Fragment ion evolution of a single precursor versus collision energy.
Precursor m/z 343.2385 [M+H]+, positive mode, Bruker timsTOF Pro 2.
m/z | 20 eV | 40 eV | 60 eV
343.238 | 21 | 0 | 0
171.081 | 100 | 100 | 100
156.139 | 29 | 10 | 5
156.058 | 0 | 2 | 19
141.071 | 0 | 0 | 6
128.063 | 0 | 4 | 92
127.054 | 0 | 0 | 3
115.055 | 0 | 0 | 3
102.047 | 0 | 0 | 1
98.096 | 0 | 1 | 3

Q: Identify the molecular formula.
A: C21H30N2O2
Q: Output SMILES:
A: COc1ccc2cc(CNCC3CCN(CC(C)O)CC3)ccc2c1
